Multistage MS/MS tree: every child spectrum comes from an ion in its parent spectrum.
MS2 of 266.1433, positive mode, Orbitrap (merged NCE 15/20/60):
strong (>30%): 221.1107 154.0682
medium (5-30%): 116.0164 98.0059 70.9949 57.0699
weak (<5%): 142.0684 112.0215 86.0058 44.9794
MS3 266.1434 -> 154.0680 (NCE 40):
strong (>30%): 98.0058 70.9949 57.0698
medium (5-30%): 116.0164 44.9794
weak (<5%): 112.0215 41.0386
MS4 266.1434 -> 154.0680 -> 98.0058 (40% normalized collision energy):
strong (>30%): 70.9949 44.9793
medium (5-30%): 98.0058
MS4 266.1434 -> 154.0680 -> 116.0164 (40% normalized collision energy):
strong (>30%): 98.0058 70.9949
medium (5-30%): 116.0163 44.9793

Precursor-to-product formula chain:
C12H20N5S+ -(C4H8N4)-> C8H12NS+ -(C4H8)-> C4H4NS+
1. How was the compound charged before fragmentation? [M+H]+
2. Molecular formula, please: C12H19N5S
3. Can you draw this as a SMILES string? CC(N)c1cn(Cc2csc(C(C)(C)C)n2)nn1
